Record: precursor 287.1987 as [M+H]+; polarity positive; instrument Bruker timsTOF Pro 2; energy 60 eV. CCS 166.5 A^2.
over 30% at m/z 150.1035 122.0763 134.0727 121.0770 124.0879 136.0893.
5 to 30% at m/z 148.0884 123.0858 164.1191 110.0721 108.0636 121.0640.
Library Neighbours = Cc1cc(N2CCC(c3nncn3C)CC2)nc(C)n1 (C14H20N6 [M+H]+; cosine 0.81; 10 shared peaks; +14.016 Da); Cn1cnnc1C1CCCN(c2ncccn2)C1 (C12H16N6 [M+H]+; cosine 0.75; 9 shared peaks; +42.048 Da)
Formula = C15H22N6
Fragments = 164.1191 C9H14N3+; 150.1035 C8H12N3+; 148.0884 C8H10N3+; 136.0893 C7H10N3+; 134.0727 C7H8N3+; 124.0879 C6H10N3+; 121.0770 C7H9N2+; 110.0721 C5H8N3+
Rdbe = 8
Groups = piperidine; pyrimidine
Smiles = CCc1nc(C)cc(N2CCC(c3nncn3C)CC2)n1
